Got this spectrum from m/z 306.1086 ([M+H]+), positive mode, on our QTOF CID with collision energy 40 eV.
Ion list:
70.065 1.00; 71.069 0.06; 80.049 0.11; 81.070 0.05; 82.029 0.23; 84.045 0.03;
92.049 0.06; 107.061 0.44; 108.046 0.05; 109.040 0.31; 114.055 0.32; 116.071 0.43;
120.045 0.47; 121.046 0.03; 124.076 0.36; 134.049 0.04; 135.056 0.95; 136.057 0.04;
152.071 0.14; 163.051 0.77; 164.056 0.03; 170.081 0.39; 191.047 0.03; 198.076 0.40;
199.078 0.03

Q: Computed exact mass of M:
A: 305.1012
Q: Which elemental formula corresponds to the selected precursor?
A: C14H16N3O5+
Q: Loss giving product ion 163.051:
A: C6H9NO3
Q: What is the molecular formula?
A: C14H15N3O5
Q: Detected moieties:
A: carboxylic acid; amide; pyrrolidine; furan
Q: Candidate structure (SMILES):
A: O=C(O)C1CCCN1C(=O)CCc1nc(-c2ccoc2)no1
